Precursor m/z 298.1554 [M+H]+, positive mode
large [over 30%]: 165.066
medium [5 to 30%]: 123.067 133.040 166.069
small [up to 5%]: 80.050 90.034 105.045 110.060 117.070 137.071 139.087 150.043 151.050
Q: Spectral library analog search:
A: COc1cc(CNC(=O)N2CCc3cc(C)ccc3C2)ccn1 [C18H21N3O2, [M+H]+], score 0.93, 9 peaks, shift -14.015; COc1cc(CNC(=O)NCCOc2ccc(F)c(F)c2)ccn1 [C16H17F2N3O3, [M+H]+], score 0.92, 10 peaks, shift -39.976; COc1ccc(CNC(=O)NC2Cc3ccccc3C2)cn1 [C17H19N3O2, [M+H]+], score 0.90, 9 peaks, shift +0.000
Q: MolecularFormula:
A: C17H19N3O2
Q: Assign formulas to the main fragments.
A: 165.066 C8H9N2O2+, 133.040 C7H5N2O+, 123.067 C7H9NO+
Q: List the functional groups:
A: methoxy; urea; benzene ring; pyridine
Q: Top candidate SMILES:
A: COc1cc(CNC(=O)NC2Cc3ccccc3C2)ccn1
Q: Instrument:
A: Bruker timsTOF Pro 2
Q: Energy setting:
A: 40 eV
Q: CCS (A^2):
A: 178.7
